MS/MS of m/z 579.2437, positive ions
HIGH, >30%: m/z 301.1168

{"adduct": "[2M+Na]+", "neutral_mass": "278.1267", "formula": "C14H18N2O4", "instrument": "Bruker timsTOF Pro 2", "collision_energy": "20 eV", "ccs": "240.2"}
